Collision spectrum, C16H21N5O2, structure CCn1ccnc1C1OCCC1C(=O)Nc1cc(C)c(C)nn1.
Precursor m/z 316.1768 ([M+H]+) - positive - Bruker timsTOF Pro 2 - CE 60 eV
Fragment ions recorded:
69.045|6 (C3H5N2+); 78.034|6 (C5H4N+); 80.050|19 (C5H6N+); 82.053|10 (C4H6N2+); 95.024|7 (C4H3N2O+); 97.077|6 (C5H9N2+); 107.061|45 (C6H7N2+); 109.076|6 (C6H9N2+); 119.061|32 (C7H7N2+); 121.077|24 (C7H9N2+); 123.056|14 (C6H7N2O+); 124.087|16 (C6H10N3+); 125.071|26 (C6H9N2O+); 132.068|7 (C8H8N2+); 133.076|14 (C8H9N2+); 134.083|9 (C8H10N2+); 135.092|15 (C8H11N2+); 147.092|8 (C9H11N2+); 150.067|100 (C7H8N3O+)
Collision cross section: 175.7
